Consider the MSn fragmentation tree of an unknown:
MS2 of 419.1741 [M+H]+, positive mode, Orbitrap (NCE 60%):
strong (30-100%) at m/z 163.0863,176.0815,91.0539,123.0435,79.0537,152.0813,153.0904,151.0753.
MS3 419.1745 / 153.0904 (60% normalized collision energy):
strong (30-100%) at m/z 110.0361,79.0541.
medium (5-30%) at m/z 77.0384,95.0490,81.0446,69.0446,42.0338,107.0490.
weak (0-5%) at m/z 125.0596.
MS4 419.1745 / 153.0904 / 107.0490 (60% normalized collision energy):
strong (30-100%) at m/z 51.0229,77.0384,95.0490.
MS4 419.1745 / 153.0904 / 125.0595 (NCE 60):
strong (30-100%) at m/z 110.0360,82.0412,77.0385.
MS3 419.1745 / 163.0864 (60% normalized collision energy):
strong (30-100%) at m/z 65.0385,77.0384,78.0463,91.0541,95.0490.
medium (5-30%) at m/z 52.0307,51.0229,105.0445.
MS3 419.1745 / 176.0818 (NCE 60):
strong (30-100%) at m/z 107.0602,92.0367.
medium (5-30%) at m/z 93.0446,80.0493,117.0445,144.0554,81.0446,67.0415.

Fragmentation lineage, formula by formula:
C20H27N4O4S+, minus C11H16N2O3S gives C9H11N2O+
C20H27N4O4S+, minus C11H17NO3S gives C9H10N3O+
Formula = C20H26N4O4S
Smiles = CCOc1ccc(S(=O)(=O)N2CC3CN(c4nccc(OC)n4)CC3C2)cc1C
